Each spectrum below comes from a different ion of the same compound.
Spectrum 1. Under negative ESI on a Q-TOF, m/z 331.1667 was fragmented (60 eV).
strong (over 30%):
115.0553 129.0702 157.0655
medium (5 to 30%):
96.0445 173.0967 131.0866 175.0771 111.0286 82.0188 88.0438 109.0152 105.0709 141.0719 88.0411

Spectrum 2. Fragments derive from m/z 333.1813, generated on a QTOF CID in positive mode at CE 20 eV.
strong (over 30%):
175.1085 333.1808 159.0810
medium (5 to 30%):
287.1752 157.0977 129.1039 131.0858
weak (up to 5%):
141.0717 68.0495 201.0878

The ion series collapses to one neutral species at 332.1740 from 331.1667 as [M-H]-; 332.1740 from 333.1813 as [M+H]+.
{"formula": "C18H24N2O4", "fragments": "from the [M-H]- precursor, 173.0967 C12H13O-, 157.0655 C11H9O-, 129.0702 C10H9-, 115.0553 C9H7-, 96.0445 C5H6NO-", "smiles": "Cc1ccccc1C1CC1C(=O)N1CC(O)C(N(C)CC(=O)O)C1"}
